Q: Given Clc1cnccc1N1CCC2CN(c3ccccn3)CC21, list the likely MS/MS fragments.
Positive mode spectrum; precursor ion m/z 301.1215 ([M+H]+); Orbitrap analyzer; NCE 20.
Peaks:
173.1075 9 C11H13N2+
207.0686 6 C11H12ClN2+
301.1218 100 C16H18ClN4+
